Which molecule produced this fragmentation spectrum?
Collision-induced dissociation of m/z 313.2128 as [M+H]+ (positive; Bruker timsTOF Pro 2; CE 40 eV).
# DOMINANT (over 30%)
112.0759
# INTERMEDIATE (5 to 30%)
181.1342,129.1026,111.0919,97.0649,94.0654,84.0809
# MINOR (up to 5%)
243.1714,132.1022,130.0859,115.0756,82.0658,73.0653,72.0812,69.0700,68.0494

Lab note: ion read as [M+H]+, so M = 313.2128 - 1.0073 = 312.2055 Da.
Only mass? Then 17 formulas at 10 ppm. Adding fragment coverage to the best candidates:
C9H28N8O2S -0.2 ppm, 24%
C16H28N2O4 +2.0 ppm, 98%
C14H25FN6O -6.0 ppm, 94%
Formula C16H28N2O4 matches the most product ion signal (+2.0 ppm, 4 rings plus double bonds).
How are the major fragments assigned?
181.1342 C10H17N2O+, loss of C6H12O3
129.1026 C6H13N2O+, loss of C10H16O3
112.0759 C6H10NO+, loss of C10H19NO3
111.0919 C6H11N2+, loss of C10H18O4
97.0649 C6H9O+, loss of C10H20N2O3
94.0654 C6H8N+, loss of C10H21NO4
84.0809 C5H10N+, loss of C11H19NO4; tetrahydropyridinium (piperidine type)
What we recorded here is 3-methyl-3-{[1-(2-methylpropanoyl)piperidin-4-yl]formamido}pentanoic acid, with formula C16H28N2O4 and SMILES CCC(C)(CC(=O)O)NC(=O)C1CCN(C(=O)C(C)C)CC1.
